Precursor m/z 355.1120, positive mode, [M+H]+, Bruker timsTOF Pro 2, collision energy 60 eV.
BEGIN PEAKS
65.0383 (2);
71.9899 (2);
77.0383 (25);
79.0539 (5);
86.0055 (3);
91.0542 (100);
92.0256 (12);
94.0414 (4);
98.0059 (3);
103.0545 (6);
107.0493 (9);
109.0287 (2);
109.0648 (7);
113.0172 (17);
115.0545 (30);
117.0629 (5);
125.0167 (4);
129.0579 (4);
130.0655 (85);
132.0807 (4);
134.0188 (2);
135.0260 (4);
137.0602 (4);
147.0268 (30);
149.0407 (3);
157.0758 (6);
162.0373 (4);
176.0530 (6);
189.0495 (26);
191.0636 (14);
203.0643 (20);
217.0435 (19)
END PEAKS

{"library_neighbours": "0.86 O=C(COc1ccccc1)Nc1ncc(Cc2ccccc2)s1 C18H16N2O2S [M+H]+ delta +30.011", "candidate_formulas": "C27H14O (+0.7 ppm), C8H21ClF2N6O3S (-1.5 ppm), C19H18N2O3S (+2.6 ppm), C9H19F4N4O4P (-9.3 ppm), C16H20ClFN4S (-9.6 ppm); 108 CHNOPSFCl formulas within 10 ppm", "formula": "C19H18N2O3S", "smiles": "COc1ccc(OCC(=O)Nc2ncc(Cc3ccccc3)s2)cc1"}
